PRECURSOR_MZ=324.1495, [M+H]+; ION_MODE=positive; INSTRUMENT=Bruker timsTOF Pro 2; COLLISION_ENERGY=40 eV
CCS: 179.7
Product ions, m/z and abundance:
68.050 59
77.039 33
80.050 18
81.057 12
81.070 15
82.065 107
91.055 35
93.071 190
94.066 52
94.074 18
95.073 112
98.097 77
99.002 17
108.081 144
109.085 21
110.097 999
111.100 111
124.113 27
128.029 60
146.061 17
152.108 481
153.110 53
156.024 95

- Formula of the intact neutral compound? C14H21N5O2S
- Write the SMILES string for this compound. Cc1nnc(SC(C)c2ncc(C(C)(C)C)o2)n1CC(N)=O
- Compound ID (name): 2-(3-{[1-(5-tert-butyl-1,3-oxazol-2-yl)ethyl]sulfanyl}-5-methyl-4H-1,2,4-triazol-4-yl)acetamide
